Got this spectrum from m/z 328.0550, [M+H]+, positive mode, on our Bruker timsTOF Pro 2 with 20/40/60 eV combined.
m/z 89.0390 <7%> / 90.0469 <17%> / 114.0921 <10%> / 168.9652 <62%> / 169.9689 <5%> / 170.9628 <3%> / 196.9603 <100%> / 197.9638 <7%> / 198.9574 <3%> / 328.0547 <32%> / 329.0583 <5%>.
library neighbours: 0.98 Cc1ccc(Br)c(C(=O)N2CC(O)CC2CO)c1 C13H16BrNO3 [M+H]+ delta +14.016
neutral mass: 327.0470
formula: C14H18BrNO3
fragments: 196.9603 C8H6BrO+, 168.9652 C7H6Br+, 90.0469 C7H6+
smiles: COC1CC(CO)N(C(=O)c2cccc(Br)c2C)C1
